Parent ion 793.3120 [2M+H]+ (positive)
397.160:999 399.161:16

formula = C19H25FN2O4S
precursor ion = C38H51F2N4O8S2+
instrument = Bruker timsTOF Pro 2
collision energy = 40 eV
ccs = 276.4
